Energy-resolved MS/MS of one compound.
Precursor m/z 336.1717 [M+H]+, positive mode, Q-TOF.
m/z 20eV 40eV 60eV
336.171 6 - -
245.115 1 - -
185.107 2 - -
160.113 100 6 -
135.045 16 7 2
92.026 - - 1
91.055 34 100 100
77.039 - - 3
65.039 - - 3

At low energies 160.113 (C11H14N+) dominates the spectrum; 91.055 (C7H7+) does so at high energies.
FRAGMENTS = 160.113 C11H14N+; 91.055 C7H7+
FORMULA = C20H21N3O2
SMILES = COc1ccc(-c2nc(CN(Cc3ccccc3)C3CC3)no2)cc1
